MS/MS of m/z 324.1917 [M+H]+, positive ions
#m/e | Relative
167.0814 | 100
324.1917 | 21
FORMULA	C16H25N3O4
FRAGMENTS	167.0814 C8H11N2O2+
SMILES	C1CN(C(=O)c2cn(CC)nc2OCC)CCC1C(=O)OCC
INSTRUMENT	Orbitrap ID-X
COLLISION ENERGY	NCE 20%
